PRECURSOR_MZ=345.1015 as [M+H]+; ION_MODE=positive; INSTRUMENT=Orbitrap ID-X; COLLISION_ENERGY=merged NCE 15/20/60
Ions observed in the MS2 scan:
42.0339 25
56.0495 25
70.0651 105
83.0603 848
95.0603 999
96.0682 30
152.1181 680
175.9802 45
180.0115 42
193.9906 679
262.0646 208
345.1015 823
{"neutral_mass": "344.0943", "precursor_ion": "C16H17N4O3S+", "formula": "C16H16N4O3S", "smiles": "Cn1nccc1CN(C(=O)c1cc2scc(C(=O)O)c2[nH]1)C1CC1"}
